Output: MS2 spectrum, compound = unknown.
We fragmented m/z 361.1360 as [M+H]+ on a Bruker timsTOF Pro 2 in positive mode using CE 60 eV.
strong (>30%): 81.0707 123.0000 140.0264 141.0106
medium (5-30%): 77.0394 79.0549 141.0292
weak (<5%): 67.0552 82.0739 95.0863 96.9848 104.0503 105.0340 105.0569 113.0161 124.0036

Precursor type [M+H]+; M(neutral) = 361.1360 - 1.0073 = 360.1287 Da.
Against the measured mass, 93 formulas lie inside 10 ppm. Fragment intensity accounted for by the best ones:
C19H18F2N2O3 +0.5 ppm, 99%
C14H24N4O3S2 -0.7 ppm, 99%
C16H19F3N2O4 -2.7 ppm, 99%
C16H25ClN2O3S +3.6 ppm, 99%
Although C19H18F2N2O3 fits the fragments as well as C16H25ClN2O3S does, the formula is C16H25ClN2O3S (+3.6 ppm, RDBE 5).
Peak-by-peak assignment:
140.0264 C7H7ClN+, loss of C9H19NO3S
123.0000 C7H4Cl+, loss of C9H22N2O3S
81.0707 C6H9+, loss of C10H17ClN2O3S
79.0549 C6H7+, loss of C10H19ClN2O3S
77.0394 C6H5+, loss of C10H21ClN2O3S; phenyl
Explained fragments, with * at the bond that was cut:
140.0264 *NCc1ccc(*)c(Cl)c1
123.0000 *Cc1ccc(*)c(Cl)c1
81.0707 *C1CCCCC1
So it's CC(CO)(NCc1ccc(S(N)(=O)=O)c(Cl)c1)C1CCCCC1, which fits C16H25ClN2O3S.
